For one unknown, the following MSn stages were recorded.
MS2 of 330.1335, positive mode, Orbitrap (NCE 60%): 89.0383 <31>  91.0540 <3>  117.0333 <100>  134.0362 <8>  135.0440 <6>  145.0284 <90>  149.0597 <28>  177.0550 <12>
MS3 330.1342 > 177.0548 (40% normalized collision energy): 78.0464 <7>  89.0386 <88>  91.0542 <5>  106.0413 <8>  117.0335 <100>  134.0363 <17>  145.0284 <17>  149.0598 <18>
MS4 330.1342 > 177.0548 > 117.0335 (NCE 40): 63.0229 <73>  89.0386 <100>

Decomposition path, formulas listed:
C18H20NO5+ -(C8H11NO2)-> C10H9O3+ -(C2H4O2)-> C8H5O+
Adduct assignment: [M+H]+
Q: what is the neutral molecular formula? C18H19NO5
Chemical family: Phenylpropanoids and polyketides > Cinnamic acids and derivatives > Hydroxycinnamic acids and derivatives
Compound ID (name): N-trans-Feruloyloctopamine
Annotated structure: COc1cc(C=CC(=O)NCC(O)c2ccc(O)cc2)ccc1O
